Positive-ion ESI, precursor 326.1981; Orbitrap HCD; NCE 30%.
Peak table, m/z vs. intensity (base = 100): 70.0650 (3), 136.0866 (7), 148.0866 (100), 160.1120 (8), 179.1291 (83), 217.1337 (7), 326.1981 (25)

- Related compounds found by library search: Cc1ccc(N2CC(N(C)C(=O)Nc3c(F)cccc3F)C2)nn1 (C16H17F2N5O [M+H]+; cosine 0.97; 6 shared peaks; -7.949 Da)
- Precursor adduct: [M+H]+
- Formula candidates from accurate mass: C18H23N5O (+1.7 ppm), C15H24FN5O2 (-1.8 ppm), C18H31NS2 (+3.2 ppm), C14H31NO5S (-4.5 ppm); 10 CHNOPSFCl formulas within 5 ppm
- What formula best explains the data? C18H23N5O
- Label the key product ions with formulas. 217.1337 C13H17N2O+, 179.1291 C9H15N4+, 148.0866 C8H10N3+, 136.0866 C7H10N3+, 70.0650 C4H8N+
- Annotated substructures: urea, benzene ring
- Compound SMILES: Cc1cc(C)cc(NC(=O)N(C)C2CN(c3ccc(C)nn3)C2)c1
